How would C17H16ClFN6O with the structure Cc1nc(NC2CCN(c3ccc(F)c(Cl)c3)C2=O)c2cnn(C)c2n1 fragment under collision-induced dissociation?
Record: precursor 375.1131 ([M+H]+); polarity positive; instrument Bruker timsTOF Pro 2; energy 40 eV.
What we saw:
375.114:77[C17H17ClFN6O+] 230.104:29[C11H12N5O+] 218.105:34 212.028:23[C10H8ClFNO+] 202.109:67 190.109:999 184.033:43[C9H8ClFN+] 164.094:29 158.018:604[C7H6ClFN+] 147.067:92 122.072:24
CCS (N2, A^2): 191.1
